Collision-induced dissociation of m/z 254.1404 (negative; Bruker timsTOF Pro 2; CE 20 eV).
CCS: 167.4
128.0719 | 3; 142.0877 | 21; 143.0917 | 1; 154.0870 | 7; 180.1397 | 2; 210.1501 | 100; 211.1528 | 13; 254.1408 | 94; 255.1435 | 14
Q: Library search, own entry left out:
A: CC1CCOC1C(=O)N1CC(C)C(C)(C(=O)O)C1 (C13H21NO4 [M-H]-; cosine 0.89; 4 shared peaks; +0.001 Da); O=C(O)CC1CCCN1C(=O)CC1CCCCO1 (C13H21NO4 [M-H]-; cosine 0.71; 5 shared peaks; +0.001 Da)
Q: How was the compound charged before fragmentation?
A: [M-H]-
Q: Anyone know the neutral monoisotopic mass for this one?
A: 255.1471
Q: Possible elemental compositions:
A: C13H21NO4 (+2.4 ppm), C14H17N5 (-2.8 ppm), C13H22ClN3 (-10.0 ppm); 9 CHNOPSFCl formulas within 10 ppm
Q: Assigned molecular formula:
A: C13H21NO4
Q: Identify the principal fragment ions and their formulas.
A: 210.1501 C12H20NO2-, 154.0870 C8H12NO2-, 142.0877 C7H12NO2-
Q: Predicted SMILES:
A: CC1CCC(C(=O)O)CN1C(=O)C1CCCOC1
